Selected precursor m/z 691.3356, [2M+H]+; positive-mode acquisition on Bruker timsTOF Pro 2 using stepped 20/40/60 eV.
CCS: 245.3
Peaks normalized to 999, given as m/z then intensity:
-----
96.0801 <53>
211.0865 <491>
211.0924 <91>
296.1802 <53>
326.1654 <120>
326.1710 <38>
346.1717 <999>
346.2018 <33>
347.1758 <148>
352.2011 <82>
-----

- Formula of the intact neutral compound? C19H21F2N3O
- Write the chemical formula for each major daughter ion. 211.0865 C13H11N2O+; 96.0801 C6H10N+
- DBE: 10
- Structural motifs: urea; benzene ring; pyridine
- Translate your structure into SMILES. c1c(CNC(=O)NCC2C(C)(C)C2(F)F)cccc1-c1cccnc1
